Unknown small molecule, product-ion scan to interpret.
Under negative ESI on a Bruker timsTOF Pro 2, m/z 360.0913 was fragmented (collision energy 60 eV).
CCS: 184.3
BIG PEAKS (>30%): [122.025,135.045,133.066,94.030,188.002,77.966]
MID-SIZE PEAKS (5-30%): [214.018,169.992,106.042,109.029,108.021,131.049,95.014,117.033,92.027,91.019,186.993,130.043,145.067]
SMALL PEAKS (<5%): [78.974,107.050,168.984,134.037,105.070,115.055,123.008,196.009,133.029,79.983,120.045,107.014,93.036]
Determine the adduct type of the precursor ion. [M-H]-. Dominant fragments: 214.018 C8H8NO4S-; 188.002 C6H6NO4S-; 135.045 C8H7O2-; 133.066 C9H9O-; 77.966 NO2S-. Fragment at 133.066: C9H9O-. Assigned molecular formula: C18H19NO5S. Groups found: sulfonamide; benzene ring. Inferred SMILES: O=S(=O)(NCC1CCOc2ccccc21)c1cccc2c1OCCO2.
